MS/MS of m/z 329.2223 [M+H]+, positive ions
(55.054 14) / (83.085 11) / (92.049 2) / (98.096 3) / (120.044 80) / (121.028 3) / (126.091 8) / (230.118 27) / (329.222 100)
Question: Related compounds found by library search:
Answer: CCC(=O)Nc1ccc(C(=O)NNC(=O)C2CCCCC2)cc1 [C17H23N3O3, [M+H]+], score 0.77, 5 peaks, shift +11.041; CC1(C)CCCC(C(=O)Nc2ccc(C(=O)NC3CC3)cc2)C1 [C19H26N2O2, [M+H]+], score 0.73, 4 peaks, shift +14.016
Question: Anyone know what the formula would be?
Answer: C20H28N2O2
Question: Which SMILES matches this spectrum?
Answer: O=C(Nc1ccc(C(=O)N2CCCCCC2)cc1)C1CCCCC1
Question: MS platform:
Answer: Orbitrap ID-X
Question: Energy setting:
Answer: NCE 20/45/60 merged
